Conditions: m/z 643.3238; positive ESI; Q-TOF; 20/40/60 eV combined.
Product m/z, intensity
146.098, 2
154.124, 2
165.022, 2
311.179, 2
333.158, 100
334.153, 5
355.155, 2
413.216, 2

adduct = [2M+Na]+
formula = C19H22N2O2
fragments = 333.158 C19H22N2NaO2+
groups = amide; methoxy; secondary amine; benzene ring
smiles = COc1cccc(CNC(=O)CNC2(c3ccccc3)CC2)c1
